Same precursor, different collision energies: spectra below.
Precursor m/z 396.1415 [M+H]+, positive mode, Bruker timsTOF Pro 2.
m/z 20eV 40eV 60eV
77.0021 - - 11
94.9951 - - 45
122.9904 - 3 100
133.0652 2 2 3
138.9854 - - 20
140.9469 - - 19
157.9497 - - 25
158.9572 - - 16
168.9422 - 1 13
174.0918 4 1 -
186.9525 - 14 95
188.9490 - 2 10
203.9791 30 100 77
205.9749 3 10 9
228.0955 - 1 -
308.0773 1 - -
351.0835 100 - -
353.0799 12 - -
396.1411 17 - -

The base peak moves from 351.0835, C16H19N2O3S2+, at the lowest energy to 122.9904, C6H3OS+, at the highest.
{"formula": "C18H25N3O3S2", "smiles": "CCc1ccc(C(CNC(=O)c2sc(S(N)(=O)=O)cc2C)N(C)C)cc1", "name": "N-[2-(dimethylamino)-2-(4-ethylphenyl)ethyl]-3-methyl-5-sulfamoylthiophene-2-carboxamide"}
